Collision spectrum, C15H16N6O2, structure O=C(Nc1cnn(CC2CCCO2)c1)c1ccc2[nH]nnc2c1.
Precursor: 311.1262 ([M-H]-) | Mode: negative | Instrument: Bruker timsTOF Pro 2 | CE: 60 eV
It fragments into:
90.0348 : 1.00 "C6H4N-", 117.0335 : 0.65, 118.0412 : 0.46 "C6H4N3-", 89.0267 : 0.23 "C6H3N-", 239.0673 : 0.05 "C11H7N6O-", 88.0181 : 0.03 "C6H2N-", 115.0295 : 0.03, 94.0414 : 0.02 "C4H4N3-"
CCS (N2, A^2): 182.1
